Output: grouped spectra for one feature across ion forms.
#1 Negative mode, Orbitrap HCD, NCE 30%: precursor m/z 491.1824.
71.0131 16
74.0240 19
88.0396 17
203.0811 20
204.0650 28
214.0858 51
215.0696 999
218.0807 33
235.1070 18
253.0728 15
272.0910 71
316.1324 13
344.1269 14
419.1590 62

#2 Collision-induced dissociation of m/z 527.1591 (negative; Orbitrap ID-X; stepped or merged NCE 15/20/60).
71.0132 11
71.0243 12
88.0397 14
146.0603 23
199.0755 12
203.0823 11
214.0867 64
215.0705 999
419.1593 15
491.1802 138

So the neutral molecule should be 492.1897 from 491.1824 as [M-H]-; 492.1897 from 527.1591 as [M+Cl]-.
{"formula": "C27H28N2O7", "smiles": "Cc1cc(OCC(=O)NC(Cc2ccccc2)C(=O)NCCC(=O)O)c2c3c(c(=O)oc2c1)CCC3", "name": "EiM07-17368"}
